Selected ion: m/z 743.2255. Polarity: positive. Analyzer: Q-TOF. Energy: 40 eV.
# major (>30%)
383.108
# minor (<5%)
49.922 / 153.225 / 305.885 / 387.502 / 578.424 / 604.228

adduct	[2M+Na]+
neutral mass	360.1177
formula	C15H24N2O4S2
